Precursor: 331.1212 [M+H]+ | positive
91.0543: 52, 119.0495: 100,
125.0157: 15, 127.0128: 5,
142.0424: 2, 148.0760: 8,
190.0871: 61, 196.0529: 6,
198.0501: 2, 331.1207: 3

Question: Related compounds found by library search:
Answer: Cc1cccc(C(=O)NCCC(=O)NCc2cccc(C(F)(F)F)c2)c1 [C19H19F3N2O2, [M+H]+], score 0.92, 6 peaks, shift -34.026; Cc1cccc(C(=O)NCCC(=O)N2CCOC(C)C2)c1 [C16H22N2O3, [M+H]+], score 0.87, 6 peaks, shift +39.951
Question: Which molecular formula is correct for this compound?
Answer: C18H19ClN2O2
Question: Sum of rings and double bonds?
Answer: 10
Question: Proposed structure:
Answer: Cc1cccc(C(=O)NCCC(=O)NCc2ccccc2Cl)c1
Question: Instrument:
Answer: Bruker timsTOF Pro 2
Question: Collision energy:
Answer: stepped 20/40/60 eV
Question: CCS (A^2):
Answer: 183.6
